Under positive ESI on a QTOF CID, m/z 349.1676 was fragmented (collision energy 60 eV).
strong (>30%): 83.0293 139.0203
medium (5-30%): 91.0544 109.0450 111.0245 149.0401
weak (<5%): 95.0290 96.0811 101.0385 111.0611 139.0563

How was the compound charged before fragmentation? [M+H]+. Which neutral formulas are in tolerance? C17H21FN4O3 (+1.6 ppm), C16H25FO7 (+5.4 ppm), C17H26F2O3S (+9.3 ppm), C22H21FN2O (-10.0 ppm); 60 CHNOPSFCl formulas within 10 ppm. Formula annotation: C17H21FN4O3. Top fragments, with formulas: 149.0401 C9H6FO+, 139.0203 C7H4FO2+, 111.0245 C6H4FO+, 91.0544 C7H7+, 83.0293 C5H4F+. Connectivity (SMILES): CCOc1c(F)cccc1C(=O)N1CCCC(O)(Cn2ccnn2)C1. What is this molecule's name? 1-(2-ethoxy-3-fluorobenzoyl)-3-[(1H-1,2,3-triazol-1-yl)methyl]piperidin-3-ol.
